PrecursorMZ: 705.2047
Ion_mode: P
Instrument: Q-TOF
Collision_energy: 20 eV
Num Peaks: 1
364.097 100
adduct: [2M+Na]+
formula: C16H17F2NO5
